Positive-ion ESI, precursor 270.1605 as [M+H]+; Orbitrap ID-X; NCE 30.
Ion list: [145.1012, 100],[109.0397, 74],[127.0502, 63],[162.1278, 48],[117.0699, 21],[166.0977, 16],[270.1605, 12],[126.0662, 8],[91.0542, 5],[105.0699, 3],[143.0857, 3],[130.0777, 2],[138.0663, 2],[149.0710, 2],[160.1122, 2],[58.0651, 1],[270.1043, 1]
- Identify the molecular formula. C16H19N3O
- Assigned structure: c12ccccc1CN(C(=O)c1cc(C)[nH]n1)C(CC)C2
